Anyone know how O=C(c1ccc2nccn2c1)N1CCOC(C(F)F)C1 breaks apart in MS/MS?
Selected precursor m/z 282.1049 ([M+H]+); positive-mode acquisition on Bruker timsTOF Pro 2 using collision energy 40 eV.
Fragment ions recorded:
78.0339 4
95.0610 2
117.0451 31
119.0607 54
132.0678 2
145.0400 3
147.0558 100
174.0665 7
186.0670 4
188.0749 13
282.1052 59
